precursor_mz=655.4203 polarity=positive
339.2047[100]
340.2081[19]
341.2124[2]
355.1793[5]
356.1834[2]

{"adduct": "[2M+Na]+", "neutral_mass": "316.2151", "formula": "C19H28N2O2", "precursor_ion": "C38H56N4NaO4+", "fragments": "339.2047 C19H28N2NaO2+", "instrument": "Bruker timsTOF Pro 2", "collision_energy": "20 eV", "ccs": "245.9"}
